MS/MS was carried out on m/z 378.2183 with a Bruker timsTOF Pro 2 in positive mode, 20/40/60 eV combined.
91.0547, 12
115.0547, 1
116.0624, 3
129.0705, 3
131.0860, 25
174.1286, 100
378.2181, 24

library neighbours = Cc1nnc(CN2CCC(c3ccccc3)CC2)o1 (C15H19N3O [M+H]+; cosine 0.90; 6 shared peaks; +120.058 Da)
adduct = [M+H]+
candidate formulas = C10H26F3N9O3 (-0.1 ppm), C23H27N3O2 (+1.8 ppm), C15H31F4N3OS (-3.6 ppm), C17H32ClN3O4 (+7.7 ppm); 43 CHNOPSFCl formulas within 10 ppm
formula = C23H27N3O2
rdbe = 12
name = N-[2-(2-oxopyrrolidin-1-yl)phenyl]-2-(3-phenylpyrrolidin-1-yl)propanamide
smiles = CC(C(=O)Nc1ccccc1N1CCCC1=O)N1CCC(c2ccccc2)C1
